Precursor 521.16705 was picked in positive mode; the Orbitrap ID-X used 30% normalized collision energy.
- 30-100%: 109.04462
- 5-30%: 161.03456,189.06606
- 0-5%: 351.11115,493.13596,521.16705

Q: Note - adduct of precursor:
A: [M+H]+
Q: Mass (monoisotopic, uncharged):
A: 520.1581
Q: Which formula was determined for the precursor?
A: C27H26FN4O4S+
Q: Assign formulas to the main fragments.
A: 109.04462 C7H6F+
Q: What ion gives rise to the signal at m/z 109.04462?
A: C7H6F+
Q: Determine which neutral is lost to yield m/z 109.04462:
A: C20H20N4O4S
Q: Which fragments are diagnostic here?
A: 109.04462 = fluorobenzyl
Q: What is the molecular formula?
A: C27H25FN4O4S
Q: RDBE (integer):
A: 17
Q: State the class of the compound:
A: Benzenoids > Benzene and substituted derivatives > Benzoic acids and derivatives
Q: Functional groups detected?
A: ester; thioether; benzene ring; pyrimidine; aryl fluoride
Q: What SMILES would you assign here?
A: c1nc(OCC)ncc1Cc1cn(-c2ccc(C(=O)OCC)cc2)c(SCc2ccc(F)cc2)nc1=O
